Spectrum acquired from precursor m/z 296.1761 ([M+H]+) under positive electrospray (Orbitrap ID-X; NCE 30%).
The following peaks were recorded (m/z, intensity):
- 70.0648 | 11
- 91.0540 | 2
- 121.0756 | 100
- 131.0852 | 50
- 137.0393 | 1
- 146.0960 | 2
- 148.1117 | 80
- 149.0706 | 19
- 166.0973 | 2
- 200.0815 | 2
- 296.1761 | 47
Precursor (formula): C18H22N3O+
Annotate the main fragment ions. 149.0706 C8H9N2O+; 148.1117 C10H14N+; 131.0852 C10H11+; 121.0756 C7H9N2+; 70.0648 C4H8N+
Calculated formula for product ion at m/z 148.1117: C10H14N+
Lost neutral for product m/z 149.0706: C10H13N
Formula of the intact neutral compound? C18H21N3O
Putative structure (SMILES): O=C(C1CCc2[nH]ncc2C1)N1CCCC1c1ccccc1
